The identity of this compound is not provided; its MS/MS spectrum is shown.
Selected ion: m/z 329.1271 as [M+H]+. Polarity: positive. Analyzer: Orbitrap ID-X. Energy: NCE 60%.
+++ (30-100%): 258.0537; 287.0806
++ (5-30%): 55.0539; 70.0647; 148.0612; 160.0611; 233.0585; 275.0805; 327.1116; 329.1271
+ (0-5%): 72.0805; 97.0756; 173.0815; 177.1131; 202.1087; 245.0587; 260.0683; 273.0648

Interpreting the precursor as [M+H]+ gives M = 329.1271 - 1.0073, i.e. 328.1198 Da.
Exam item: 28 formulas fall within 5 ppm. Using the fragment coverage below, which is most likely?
C14H13FN8O +0.6 ppm, 100%
C16H17ClN6 -1.5 ppm, 100%
C11H14F2N8O2 -2.9 ppm, 99%
Parsimony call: C16H17ClN6 (-1.5 ppm, RDBE 11) beats C14H13FN8O, which covers the fragments equally but needs more heteroatom kinds.
Consistent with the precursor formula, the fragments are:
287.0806 C13H12ClN6+, loss of C3H6
275.0805 C12H12ClN6+, loss of C4H6
258.0537 C12H9ClN5+, loss of pyrrolidine (C4H9N)
160.0611 C7H6N5+, loss of C9H12ClN
148.0612 C6H6N5+, loss of C10H12ClN
70.0647 C4H8N+, loss of C12H10ClN5; pyrrolinium (proline/pyrrolidine immonium)
55.0539 C4H7+, loss of C12H11ClN6
Substructures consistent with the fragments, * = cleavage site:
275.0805 *N(*)c1nc(Nc2cccc(Cl)c2)c2cnn(C)c2n1
258.0537 *c1nc(Nc2cccc(Cl)c2)c2cnn(C)c2n1
148.0612 *Nc1nc(*)nc2c1cnn2C
70.0647 *N1CCCC1
Formula C16H17ClN6 - structure Cn1ncc2c(Nc3cccc(Cl)c3)nc(N3CCCC3)nc21.
